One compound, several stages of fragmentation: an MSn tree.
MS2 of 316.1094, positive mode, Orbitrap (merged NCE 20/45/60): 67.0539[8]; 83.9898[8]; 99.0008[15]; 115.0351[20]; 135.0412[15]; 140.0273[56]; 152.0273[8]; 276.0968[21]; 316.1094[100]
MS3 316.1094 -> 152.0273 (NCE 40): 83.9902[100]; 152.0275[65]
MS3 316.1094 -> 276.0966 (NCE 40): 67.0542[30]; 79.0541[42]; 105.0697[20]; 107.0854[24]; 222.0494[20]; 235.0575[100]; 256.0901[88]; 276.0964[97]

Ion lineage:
C14H17F3N3S+ -(C8H11F3)-> C6H6N3S+
C14H17F3N3S+ -(F2H2)-> C14H15FN3S+
Name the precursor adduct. [M+H]+
Determine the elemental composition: C14H16F3N3S
Putative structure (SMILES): Cc1nsc(N2CCC(C(F)(F)F)C3(CCC3)C2)c1C#N
